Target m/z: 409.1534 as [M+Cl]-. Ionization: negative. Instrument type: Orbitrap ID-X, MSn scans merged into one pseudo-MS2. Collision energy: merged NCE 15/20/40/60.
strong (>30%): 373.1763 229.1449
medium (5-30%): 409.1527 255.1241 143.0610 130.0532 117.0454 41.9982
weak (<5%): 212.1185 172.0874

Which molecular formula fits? C21H22N6O. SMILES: CN1CCC(NC(=O)Nc2ccc(C#N)cc2)CC1c1nc2ccccc2[nH]1. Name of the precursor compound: Glasdegib.
